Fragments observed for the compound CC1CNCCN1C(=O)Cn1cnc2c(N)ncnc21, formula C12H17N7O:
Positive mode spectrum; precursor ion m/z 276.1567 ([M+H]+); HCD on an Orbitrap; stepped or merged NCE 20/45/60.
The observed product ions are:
MAJOR [> 30 %]	148.0614 [C6H6N5+],176.0565 [C7H6N5O+],276.1570 [C12H18N7O+]
MODERATE [5–30 %]	56.0492 [C3H6N+],58.0649 [C3H8N+],70.0648 [C4H8N+],98.0835 [C5H10N2+],99.0913 [C5H11N2+],101.1070 [C5H13N2+],113.1070 [C6H13N2+],121.0505 [C5H5N4+],166.0720
MINOR [≤ 5 %]	44.0493 [C2H6N+],84.0678 [C4H8N2+],84.0804 [C5H10N+],131.0349 [C6H3N4+]
